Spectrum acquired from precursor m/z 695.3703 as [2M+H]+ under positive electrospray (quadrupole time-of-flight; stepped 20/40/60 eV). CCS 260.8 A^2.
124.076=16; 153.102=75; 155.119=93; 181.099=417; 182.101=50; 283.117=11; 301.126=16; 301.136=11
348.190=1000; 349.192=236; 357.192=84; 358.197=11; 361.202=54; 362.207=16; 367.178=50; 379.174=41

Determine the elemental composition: C16H24F3N3O2. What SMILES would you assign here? CN1CC2C(CCCN2C(=O)NC(C2CCCC2)C(F)(F)F)C1=O.
